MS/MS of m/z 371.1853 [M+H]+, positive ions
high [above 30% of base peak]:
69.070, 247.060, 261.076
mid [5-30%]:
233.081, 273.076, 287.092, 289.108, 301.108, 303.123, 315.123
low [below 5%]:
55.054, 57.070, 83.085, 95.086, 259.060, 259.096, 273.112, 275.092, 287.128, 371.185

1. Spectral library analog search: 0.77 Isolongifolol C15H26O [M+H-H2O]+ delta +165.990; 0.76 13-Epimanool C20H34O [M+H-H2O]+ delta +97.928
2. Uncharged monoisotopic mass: 370.1780
3. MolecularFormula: C22H26O5
4. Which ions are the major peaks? 261.076 C14H13O5+; 247.060 C13H11O5+; 69.070 C5H9+
5. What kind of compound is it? Organoheterocyclic compounds > Naphthofurans
6. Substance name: Furaquinocin C
7. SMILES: COC1=C(C)C(=O)c2c(cc(O)c3c2OC(C)C3(C)CCC=C(C)C)C1=O
8. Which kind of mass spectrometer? Orbitrap ID-X
9. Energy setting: 30% (normalized)
